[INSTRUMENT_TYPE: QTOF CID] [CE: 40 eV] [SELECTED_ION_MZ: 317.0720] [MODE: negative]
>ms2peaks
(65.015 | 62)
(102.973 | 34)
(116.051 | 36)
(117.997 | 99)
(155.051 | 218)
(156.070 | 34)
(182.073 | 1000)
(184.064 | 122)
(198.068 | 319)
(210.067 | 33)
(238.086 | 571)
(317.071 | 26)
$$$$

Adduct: [M-H]-
Neutral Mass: 318.0787
Formula: C14H14N4O3S
Precursor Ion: C14H13N4O3S-
Fragments: 238.086 C13H10N4O-; 156.070 C10H8N2-; 65.015 C3HN2-
Rdbe: 10
Groups: sulfone; benzene ring; pyrazole
Smiles: Cc1ccc(-c2cc(-c3nc(CS(C)(=O)=O)no3)[nH]n2)cc1
